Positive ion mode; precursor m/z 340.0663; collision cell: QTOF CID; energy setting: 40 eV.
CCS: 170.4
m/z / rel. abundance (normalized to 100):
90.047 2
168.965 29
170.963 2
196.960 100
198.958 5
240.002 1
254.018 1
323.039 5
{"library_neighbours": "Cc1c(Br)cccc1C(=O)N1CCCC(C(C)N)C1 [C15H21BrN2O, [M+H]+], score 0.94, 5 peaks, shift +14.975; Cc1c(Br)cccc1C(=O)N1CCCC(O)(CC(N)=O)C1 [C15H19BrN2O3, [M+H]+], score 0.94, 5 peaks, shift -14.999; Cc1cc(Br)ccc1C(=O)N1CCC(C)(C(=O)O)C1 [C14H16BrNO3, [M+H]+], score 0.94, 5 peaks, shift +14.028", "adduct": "[M+H]+", "neutral_mass": "339.0582", "formula": "C14H18BrN3O2", "fragments": "323.039 C14H16BrN2O2+; 196.960 C8H6BrO+; 168.965 C7H6Br+", "neutral_losses": "H3N (ammonia) to 323.039", "smiles": "Cc1cc(Br)cc(C(=O)N2CCCN(C(N)=O)CC2)c1"}
